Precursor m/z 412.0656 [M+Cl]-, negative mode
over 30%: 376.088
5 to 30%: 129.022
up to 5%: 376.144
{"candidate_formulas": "C11H19F3N3O6P (-0.4 ppm), C18H20ClN3O2S (-0.7 ppm), C15H23NO6S2 (-1.3 ppm), C12H15F3N7O2P (-4.0 ppm); 60 CHNOPSFCl formulas within 5 ppm", "formula": "C18H20ClN3O2S", "fragments": "376.088 C18H19ClN3O2S-", "neutral_losses": "ClH (hydrogen chloride) to 376.088", "smiles": "Cc1ccc2cc(S(=O)(=O)NCCn3nc(C)c(Cl)c3C)ccc2c1", "name": "N-[2-(4-chloro-3,5-dimethyl-1H-pyrazol-1-yl)ethyl]-6-methyl-2-naphthalenesulfonamide", "instrument": "Orbitrap ID-X", "collision_energy": "NCE 20"}
